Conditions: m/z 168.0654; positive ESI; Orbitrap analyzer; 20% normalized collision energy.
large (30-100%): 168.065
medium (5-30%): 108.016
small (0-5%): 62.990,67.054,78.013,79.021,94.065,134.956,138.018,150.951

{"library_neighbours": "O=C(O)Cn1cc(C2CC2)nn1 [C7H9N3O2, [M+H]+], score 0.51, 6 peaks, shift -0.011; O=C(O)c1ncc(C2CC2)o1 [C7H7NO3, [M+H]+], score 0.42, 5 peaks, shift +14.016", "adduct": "[M+H]+", "formula": "C8H9NO3", "groups": "carboxylic acid", "smiles": "O=C(O)c1coc(C2CCC2)n1"}
